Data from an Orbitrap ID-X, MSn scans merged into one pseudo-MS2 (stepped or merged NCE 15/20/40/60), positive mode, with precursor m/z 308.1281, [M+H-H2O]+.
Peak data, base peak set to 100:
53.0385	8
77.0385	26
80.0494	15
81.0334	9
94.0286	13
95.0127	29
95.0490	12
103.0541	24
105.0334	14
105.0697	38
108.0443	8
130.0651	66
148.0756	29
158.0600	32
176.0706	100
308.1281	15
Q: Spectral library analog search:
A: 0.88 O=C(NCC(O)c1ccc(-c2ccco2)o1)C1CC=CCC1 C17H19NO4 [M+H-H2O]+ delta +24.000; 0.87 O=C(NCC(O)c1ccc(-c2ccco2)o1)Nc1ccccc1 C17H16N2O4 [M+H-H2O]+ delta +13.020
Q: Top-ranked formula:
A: C19H19NO4
Q: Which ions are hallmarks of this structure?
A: 77.0385 = phenyl
Q: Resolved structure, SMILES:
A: Cc1cccc(CC(=O)NCC(O)c2ccc(-c3ccco3)o2)c1
